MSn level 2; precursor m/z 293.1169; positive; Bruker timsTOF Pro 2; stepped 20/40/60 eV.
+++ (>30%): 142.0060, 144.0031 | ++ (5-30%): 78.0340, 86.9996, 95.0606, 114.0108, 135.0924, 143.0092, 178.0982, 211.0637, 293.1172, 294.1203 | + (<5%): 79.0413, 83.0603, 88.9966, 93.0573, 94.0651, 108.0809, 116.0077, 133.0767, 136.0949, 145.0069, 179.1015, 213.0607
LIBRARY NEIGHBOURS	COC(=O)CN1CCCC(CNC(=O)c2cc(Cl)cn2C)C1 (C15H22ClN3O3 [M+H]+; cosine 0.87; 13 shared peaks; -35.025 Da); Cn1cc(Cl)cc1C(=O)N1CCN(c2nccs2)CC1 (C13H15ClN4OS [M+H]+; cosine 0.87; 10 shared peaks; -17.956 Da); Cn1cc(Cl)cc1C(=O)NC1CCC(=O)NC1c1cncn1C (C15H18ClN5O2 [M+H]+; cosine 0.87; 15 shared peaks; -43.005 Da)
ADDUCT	[M+H]+
NEUTRAL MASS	292.1091
FORMULA	C14H17ClN4O
SMILES	Cn1cc(C2CCCN2C(=O)c2cc(Cl)cn2C)cn1
